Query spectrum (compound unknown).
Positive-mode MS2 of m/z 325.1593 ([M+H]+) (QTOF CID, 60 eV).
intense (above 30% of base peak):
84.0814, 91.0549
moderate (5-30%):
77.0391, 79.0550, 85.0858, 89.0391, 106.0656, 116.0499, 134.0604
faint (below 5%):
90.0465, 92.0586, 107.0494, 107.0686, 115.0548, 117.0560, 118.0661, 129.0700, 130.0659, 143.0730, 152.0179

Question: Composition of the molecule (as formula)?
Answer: C16H24N2O3S
Question: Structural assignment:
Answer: N1(S(=O)(=O)c2cccc(CNC(=O)CCC)c2)CCCCC1
